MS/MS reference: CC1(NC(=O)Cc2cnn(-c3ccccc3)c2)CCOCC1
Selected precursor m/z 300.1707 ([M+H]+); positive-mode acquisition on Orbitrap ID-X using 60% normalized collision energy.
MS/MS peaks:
43.0179:0.04 C2H3O+
69.0699:0.08 C5H9+
81.0699:0.07 C6H9+
104.0495:0.04
117.0574:0.04
128.0495:0.05 C9H6N+
130.0652:0.19
142.0653:0.04 C10H8N+
146.0602:0.04
157.0762:1.00 C10H9N2+
185.0712:0.06 C11H9N2O+
202.0977:0.05 C11H12N3O+
